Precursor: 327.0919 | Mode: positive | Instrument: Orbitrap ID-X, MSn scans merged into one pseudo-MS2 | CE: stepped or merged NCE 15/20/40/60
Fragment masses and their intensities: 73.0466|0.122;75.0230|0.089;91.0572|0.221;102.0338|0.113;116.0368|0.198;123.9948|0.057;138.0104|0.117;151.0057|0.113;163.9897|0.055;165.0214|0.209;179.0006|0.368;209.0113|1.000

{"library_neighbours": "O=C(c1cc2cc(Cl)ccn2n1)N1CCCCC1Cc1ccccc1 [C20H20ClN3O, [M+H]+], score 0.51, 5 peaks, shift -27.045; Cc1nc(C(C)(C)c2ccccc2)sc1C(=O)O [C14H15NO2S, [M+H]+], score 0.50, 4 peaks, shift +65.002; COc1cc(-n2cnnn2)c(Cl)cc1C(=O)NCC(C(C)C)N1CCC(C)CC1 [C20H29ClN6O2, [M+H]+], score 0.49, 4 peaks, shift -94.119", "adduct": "[M+H]+", "formula": "C14H19ClN2O3Si", "fragments": "209.0113 C9H6ClN2O2+; 179.0006 C8H4ClN2O+; 165.0214 C8H6ClN2+", "groups": "carboxylic acid; pyridine; aryl chloride", "smiles": "C[Si](C)(C)CCOCn1ccc2c(Cl)c(C(=O)O)cnc21"}
